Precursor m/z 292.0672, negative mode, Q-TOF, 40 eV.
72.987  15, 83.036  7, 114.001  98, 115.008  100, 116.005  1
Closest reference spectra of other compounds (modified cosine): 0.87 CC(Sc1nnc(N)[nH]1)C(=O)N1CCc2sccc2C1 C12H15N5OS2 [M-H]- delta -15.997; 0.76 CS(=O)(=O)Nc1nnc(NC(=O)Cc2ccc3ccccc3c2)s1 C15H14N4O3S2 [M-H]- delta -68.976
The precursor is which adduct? [M-H]-
Composition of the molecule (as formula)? C12H12FN5OS
Which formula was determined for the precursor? C12H11FN5OS-
Assigned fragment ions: 115.008 C2H3N4S-; 114.001 C4H4NOS-; 83.036 C2H3N4-
Structural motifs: lactam, thioether, benzene ring, aryl fluoride
SMILES: Nc1nnc(SC2CCN(c3ccccc3F)C2=O)[nH]1
Identify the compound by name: 3-[(5-amino-4H-1,2,4-triazol-3-yl)sulfanyl]-1-(2-fluorophenyl)pyrrolidin-2-one
